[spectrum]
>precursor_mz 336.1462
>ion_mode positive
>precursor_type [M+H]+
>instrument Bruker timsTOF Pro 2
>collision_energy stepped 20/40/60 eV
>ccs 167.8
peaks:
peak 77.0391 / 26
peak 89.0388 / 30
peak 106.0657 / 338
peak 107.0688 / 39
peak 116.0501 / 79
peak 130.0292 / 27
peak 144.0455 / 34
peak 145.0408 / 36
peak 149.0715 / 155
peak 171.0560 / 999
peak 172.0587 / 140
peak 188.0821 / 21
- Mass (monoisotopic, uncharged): 335.1382
- Which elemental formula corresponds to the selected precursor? C18H18N5O2+
- Assign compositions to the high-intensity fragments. 171.0560 C10H7N2O+, 149.0715 C8H9N2O+, 145.0408 C8H5N2O+, 116.0501 C8H6N+, 106.0657 C7H8N+
- Calculated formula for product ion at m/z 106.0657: C7H8N+
- Precursor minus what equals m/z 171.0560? C8H11N3O
- Which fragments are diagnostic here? 77.0391 = phenyl
- Formula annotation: C18H17N5O2
- Total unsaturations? 13
- Please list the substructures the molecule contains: amide, urea, benzene ring, pyrazole
- Propose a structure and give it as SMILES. NC(=O)Nc1ccc(CNC(=O)c2ccccc2-n2cccn2)cc1
